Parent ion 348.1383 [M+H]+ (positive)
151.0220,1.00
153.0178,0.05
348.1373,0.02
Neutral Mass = 347.1304
Candidate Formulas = C11H20F3N3O6 (+1.7 ppm), C17H21N3O3S (+1.9 ppm), C12H28Cl2N3O2P (+4.0 ppm), C9H26ClN7OS2 (-5.3 ppm), C17H21F4NS (-5.9 ppm); 71 CHNOPSFCl formulas within 10 ppm
Formula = C17H21N3O3S
Precursor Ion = C17H22N3O3S+
Fragments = 151.0220 C8H7OS+
Smiles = o1nc(C2COCCN2C(=O)c2ccc(SC)cc2)nc1C(C)C
Instrument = Bruker timsTOF Pro 2
Collision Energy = 20 eV
Ccs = 184.3
